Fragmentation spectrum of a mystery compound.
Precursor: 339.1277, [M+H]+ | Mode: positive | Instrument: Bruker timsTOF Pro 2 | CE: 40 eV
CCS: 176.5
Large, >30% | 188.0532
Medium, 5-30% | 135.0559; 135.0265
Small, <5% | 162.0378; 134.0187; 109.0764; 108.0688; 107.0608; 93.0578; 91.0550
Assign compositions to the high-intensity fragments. 188.0532 C11H10NS+; 135.0559 C7H7N2O+; 107.0608 C6H7N2+
Give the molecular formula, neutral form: C18H18N4OS
Substructure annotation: urea, benzene ring, pyridine, thiazole
Putative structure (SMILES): CC(NC(=O)NCc1ccncc1)c1nc(-c2ccccc2)cs1
Common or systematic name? 3-[1-(4-phenyl-1,3-thiazol-2-yl)ethyl]-1-[(pyridin-4-yl)methyl]urea
